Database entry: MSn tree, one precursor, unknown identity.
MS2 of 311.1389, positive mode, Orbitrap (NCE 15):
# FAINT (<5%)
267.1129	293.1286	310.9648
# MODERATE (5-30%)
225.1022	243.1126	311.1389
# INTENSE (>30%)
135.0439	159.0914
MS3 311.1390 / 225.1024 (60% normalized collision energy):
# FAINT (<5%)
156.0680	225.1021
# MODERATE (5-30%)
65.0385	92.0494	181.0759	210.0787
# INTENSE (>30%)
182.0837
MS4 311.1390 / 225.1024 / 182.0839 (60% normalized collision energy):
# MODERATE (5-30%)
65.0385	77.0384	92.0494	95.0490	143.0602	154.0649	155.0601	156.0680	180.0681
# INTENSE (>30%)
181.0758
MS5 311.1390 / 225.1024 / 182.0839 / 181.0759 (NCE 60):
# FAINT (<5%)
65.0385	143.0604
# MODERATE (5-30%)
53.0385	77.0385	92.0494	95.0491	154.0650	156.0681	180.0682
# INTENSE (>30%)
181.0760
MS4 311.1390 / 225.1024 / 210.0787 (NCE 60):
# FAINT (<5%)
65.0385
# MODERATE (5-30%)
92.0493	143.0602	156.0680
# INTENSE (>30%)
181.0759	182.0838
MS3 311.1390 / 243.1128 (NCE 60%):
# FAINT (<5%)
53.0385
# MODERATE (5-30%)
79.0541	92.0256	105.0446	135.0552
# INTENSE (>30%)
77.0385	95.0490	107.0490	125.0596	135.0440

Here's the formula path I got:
C18H19N2O3+, minus C4H6O2 gives C14H13N2O+, minus C2H3O gives C12H10N2+, minus H gives C12H9N2+
C18H19N2O3+, minus C4H6O2 gives C14H13N2O+, minus CH3 gives C13H10N2O+
C18H19N2O3+, minus C4H4O gives C14H15N2O2+
{"adduct": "[M+H]+", "formula": "C18H18N2O3", "smiles": "COc1cccc(C(=O)N2c3ccccc3NC(=O)CC2C)c1"}
